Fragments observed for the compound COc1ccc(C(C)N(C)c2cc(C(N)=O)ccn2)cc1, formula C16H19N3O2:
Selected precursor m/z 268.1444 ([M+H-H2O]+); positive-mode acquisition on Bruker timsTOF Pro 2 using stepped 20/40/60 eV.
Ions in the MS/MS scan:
mass/charge: 78.0339 105.0449 106.0288 120.0810 145.0765 149.0715 175.0874 225.1030 250.1343 268.1451
Relative intensity: 86 19 16 11 6 100 16 23 13 25
ann: [C5H4N+] [C6H5N2+] [C6H4NO+] [C8H10N+] [C9H9N2+] [C8H9N2O+] - [C14H13N2O+] - [C16H18N3O+]
